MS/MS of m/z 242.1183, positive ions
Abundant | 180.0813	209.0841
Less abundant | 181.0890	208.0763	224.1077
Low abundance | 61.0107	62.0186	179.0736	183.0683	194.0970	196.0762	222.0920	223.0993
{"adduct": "[M+H]+", "formula": "C15H15NO2", "fragments": "224.1077 C15H14NO+, 209.0841 C14H11NO+, 208.0763 C14H10NO+, 181.0890 C13H11N+, 180.0813 C13H10N+", "class": "Benzenoids > Benzene and substituted derivatives > Benzoic acids and derivatives", "smiles": "Cc1cccc(Nc2ccccc2C(=O)O)c1C", "name": "mefenamic acid", "instrument": "Orbitrap ID-X", "collision_energy": "NCE 60"}
